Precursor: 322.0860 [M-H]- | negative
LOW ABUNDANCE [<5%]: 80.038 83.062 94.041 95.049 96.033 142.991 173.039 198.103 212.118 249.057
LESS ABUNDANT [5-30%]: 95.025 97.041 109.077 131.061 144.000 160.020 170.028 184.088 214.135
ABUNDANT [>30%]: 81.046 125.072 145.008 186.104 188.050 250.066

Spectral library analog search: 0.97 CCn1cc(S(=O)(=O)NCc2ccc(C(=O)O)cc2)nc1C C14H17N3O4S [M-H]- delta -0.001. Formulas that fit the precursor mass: C9H17F4N3O3S (+1.9 ppm), C14H17N3O4S (-2.2 ppm), C8H16F3N3O7 (-2.3 ppm), C7H17ClF3N7S (+8.0 ppm); 62 CHNOPSFCl formulas within 10 ppm. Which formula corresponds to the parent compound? C14H17N3O4S. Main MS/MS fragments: 250.066 C11H12N3O2S-, 145.008 C4H5N2O2S-, 81.046 C4H5N2-. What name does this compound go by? 3-[(1-ethyl-2-methyl-1H-imidazole-4-sulfonamido)methyl]benzoic acid. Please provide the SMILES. CCn1cc(S(=O)(=O)NCc2cccc(C(=O)O)c2)nc1C. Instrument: Bruker timsTOF Pro 2. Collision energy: 40 eV. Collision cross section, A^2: 167.1.
